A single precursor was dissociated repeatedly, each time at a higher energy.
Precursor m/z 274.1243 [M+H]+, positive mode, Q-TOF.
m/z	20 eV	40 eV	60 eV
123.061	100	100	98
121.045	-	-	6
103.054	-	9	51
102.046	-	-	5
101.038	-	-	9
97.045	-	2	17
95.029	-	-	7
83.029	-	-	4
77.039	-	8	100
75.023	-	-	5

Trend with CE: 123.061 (C8H8F+) dominant early, 77.039 (C6H5+) dominant late.
FRAGMENTS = 123.061 C8H8F+, 103.054 C8H7+, 97.045 C6H6F+, 77.039 C6H5+
FORMULA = C16H16FNO2
SMILES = Cc1cc(CNCc2ccc(C(=O)O)cc2)ccc1F
